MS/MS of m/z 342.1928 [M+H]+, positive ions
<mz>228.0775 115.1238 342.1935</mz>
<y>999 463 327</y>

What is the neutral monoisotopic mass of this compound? 341.1852. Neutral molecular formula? C18H23N5O2. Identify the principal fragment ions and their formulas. 228.0775 C12H10N3O2+; 115.1238 C6H15N2+. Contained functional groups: amide, tertiary amine, benzene ring, pyrazole. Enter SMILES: Cc1cc(C(=O)Nc2ccccc2C(=O)N2CCCN(C)CC2)[nH]n1. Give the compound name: 3-methyl-N-[2-(4-methyl-1,4-diazepane-1-carbonyl)phenyl]-1H-pyrazole-5-carboxamide. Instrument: Bruker timsTOF Pro 2. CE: 20 eV. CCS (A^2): 178.8.
